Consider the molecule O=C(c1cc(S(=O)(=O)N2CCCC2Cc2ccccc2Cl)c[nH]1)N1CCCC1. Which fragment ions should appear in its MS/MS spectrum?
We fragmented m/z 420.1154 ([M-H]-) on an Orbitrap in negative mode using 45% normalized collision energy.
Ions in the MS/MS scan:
41.9981|7% <CNO->
68.0136|9% <C3H2NO->
79.9569|4% <O3S->
96.0085|6%
110.0116|3%
137.0715|15% <C7H9N2O->
162.0792|94%
163.0870|14% <C9H11N2O->
165.0663|7%
178.0741|46%
226.0410|100%
227.0490|7% <C9H11N2O3S->
420.1155|17% <C20H23ClN3O3S->
